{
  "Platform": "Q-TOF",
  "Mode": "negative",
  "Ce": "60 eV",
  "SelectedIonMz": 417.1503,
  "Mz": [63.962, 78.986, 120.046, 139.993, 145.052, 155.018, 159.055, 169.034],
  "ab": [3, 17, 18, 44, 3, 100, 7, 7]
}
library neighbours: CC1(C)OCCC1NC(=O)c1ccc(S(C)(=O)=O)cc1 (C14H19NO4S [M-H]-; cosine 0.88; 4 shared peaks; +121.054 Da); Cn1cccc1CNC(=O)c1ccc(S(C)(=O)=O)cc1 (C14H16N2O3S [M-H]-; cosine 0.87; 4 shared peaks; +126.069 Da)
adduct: [M+HCOO]-
formula: C20H24N2O3S
rdbe: 10
groups: sulfone, urea, benzene ring
smiles: CC(NC(=O)NCC1(c2ccccc2)CC1)c1ccc(S(C)(=O)=O)cc1
